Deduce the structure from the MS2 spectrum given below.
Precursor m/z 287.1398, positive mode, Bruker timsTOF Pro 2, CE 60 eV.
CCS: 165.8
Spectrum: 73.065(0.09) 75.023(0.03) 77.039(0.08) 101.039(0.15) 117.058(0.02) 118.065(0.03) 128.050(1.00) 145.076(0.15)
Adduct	[M+H]+
Neutral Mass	286.1317
Precursor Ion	C16H19N2O3+
Fragments	145.076 C9H9N2+, 128.050 C9H6N+, 77.039 C6H5+, 73.065 C4H9O+
Diagnostic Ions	77.039 = phenyl
Formula	C16H18N2O3
Rdbe	9
Groups	ester, amide, methoxy, benzene ring, pyridine
Smiles	c1cccc2cnc(NC(=O)CC(C)CC(=O)OC)cc12
Name	methyl 4-[(isoquinolin-3-yl)carbamoyl]-3-methylbutanoate
